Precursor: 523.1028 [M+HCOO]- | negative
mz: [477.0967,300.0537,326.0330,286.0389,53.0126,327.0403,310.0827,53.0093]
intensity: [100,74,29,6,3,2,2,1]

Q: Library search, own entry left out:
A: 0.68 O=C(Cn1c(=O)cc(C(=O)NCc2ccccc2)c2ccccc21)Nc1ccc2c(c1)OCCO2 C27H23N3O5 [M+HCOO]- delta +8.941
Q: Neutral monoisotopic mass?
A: 478.1044
Q: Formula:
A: C24H19ClN4O5
Q: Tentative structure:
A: O=C(Cn1c(=O)n(Cc2ccc(Cl)cc2)c(=O)c2ncccc21)Nc1ccc2c(c1)OCCO2
Q: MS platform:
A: Orbitrap ID-X
Q: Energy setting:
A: 20% (normalized)
